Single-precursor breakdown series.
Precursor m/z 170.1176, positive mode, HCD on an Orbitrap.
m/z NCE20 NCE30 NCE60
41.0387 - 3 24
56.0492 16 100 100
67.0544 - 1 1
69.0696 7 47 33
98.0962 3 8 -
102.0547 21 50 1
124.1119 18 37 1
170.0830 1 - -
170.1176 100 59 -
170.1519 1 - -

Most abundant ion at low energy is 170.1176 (C9H16NO2+); at high energy it is 56.0492 (C3H6N+).
1. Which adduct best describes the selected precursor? [M+H]+
2. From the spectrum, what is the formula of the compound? C9H15NO2
3. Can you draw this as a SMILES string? O=C(O)C1CCN1C1CCCC1
